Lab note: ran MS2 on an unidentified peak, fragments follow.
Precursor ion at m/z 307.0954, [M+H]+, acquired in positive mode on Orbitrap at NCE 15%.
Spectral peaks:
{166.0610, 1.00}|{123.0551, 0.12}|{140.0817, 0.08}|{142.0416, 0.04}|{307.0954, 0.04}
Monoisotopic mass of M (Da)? 306.0884. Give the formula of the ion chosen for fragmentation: C14H16ClN4O2+. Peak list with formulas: 166.0610 C7H8N3O2+, 140.0817 C6H10N3O+, 123.0551 C6H7N2O+. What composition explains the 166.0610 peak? C7H8N3O2+. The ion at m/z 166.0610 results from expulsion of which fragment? C7H8ClN. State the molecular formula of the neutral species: C14H15ClN4O2. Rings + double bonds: 9. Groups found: urea, benzene ring, aryl chloride. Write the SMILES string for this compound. Cc1c(Cl)cccc1NC(=O)NCCn1ncccc1=O.
